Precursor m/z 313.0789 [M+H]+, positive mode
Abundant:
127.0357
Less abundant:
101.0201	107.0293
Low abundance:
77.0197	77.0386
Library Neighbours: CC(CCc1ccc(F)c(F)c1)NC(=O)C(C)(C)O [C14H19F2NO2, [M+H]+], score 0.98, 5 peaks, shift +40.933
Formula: C17H10F2N2O2
Fragments: 127.0357 C7H5F2+, 107.0293 C7H4F+, 77.0386 C6H5+
Name: 5-[(3,4-difluorophenyl)methyl]-8-oxa-3,5-diazatricyclo[7.4.0.0,2,7]trideca-1(9),2(7),3,10,12-pentaen-6-one
Smiles: O=c1c2oc3ccccc3c2ncn1Cc1ccc(F)c(F)c1
Instrument: Bruker timsTOF Pro 2
Collision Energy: 60 eV
Ccs: 170.0
